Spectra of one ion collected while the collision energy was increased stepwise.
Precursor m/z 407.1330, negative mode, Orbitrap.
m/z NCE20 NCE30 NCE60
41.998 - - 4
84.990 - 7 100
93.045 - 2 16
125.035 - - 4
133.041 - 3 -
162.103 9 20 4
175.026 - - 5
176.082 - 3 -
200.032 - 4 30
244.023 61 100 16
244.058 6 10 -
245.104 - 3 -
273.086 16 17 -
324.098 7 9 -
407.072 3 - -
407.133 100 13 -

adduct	[M-H]-
formula	C19H19F3N4O3
name	N-{2-OXO-2-[4-(PYRIDIN-2-YL)PIPERAZIN-1-YL]ETHYL}-4-(TRIFLUOROMETHOXY)BENZAMIDE
smiles	O=C(NCC(=O)N1CCN(c2ccccn2)CC1)c1ccc(OC(F)(F)F)cc1
